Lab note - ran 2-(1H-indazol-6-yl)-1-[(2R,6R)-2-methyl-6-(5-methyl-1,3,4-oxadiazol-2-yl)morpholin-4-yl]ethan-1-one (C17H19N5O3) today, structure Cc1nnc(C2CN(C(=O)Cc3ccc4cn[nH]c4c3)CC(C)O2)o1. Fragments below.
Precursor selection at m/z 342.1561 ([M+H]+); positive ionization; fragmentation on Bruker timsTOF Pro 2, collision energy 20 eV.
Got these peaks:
100.076; 0.05 C5H10NO+
131.061; 0.12 C8H7N2+
159.056; 0.14 C9H7N2O+
184.109; 1.00 C8H14N3O2+
216.114; 0.08 C12H14N3O+
258.125; 0.04 C14H16N3O2+
324.147; 0.02 C17H18N5O2+
342.157; 0.83 C17H20N5O3+
